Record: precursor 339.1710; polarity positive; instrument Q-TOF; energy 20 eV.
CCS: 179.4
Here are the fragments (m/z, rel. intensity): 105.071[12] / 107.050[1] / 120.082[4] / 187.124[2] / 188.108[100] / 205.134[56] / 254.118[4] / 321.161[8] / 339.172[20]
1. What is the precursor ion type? [M+H]+
2. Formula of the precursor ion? C20H23N2O3+
3. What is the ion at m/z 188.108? C12H14NO+
4. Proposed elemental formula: C20H22N2O3
5. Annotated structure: O=C(Cc1ccccc1O)NCc1ccccc1CN1CCCC1=O
